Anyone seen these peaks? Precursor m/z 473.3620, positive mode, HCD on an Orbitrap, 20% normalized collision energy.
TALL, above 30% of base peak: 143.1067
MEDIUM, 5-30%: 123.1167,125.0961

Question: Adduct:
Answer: [M+H-H2O]+
Question: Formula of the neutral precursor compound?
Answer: C30H50O5
Question: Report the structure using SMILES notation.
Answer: CC(C)(O)C1CCC(C)(C2C(O)CC3(C)C4CC(O)C5C(C)(C)C(O)CCC56CC46CCC23C)O1
Question: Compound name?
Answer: Cycloastragenol
